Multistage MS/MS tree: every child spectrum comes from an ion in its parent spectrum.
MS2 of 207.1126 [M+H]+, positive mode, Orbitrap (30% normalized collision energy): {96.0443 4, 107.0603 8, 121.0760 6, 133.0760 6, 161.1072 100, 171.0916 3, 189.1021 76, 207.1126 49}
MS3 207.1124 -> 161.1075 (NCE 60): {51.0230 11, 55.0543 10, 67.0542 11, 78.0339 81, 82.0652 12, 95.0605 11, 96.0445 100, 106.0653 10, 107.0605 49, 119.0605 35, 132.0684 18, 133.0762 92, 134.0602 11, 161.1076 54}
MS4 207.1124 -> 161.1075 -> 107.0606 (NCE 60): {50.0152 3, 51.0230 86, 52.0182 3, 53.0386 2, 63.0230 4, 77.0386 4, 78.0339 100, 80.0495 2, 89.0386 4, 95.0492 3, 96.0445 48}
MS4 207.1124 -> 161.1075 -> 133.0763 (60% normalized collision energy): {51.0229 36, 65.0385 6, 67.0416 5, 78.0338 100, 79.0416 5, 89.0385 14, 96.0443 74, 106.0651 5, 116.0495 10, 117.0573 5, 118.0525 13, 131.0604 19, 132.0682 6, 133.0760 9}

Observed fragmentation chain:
C11H15N2O2+ -(CH2O2)-> C10H13N2+ -(C4H6)-> C6H7N2+
C11H15N2O2+ -(CH2O2)-> C10H13N2+ -(C2H4)-> C8H9N2+
- Neutral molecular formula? C11H14N2O2
- Molecular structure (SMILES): O=C(O)C1CCCN(c2ccccn2)C1
